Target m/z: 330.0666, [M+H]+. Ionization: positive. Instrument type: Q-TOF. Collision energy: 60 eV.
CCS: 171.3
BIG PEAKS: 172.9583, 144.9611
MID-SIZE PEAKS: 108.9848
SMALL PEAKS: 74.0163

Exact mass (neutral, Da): 329.0585. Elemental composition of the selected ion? C15H18Cl2NO3+. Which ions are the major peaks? 172.9583 C7H3Cl2O+, 144.9611 C6H3Cl2+, 108.9848 C6H2Cl+. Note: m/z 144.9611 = C6H3Cl2+. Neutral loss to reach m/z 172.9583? C8H15NO2. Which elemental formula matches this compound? C15H17Cl2NO3. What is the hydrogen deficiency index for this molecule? 7. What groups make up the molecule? carboxylic acid, amide, benzene ring, aryl chloride. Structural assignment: O=C(O)CC1CCCN(C(=O)c2ccc(Cl)cc2Cl)CC1.
